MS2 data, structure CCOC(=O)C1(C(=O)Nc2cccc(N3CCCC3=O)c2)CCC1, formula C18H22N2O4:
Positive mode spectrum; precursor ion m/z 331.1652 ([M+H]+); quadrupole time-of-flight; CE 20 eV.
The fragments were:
abundant [>30%]: 99.0443, 127.0759, 155.0710, 257.0928, 285.1241, 331.1652
less abundant [5-30%]: 203.0823, 313.1553
low abundance [<5%]: 81.0332
Ion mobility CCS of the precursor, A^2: 181.2
